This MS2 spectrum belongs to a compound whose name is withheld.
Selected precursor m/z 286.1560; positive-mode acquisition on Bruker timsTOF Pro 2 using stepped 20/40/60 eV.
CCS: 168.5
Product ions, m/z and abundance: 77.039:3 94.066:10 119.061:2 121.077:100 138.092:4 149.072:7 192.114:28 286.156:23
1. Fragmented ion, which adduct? [M+H]+
2. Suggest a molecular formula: C16H19N3O2
3. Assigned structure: O=C(NCCOc1ccccc1)C1CCCc2[nH]ncc21
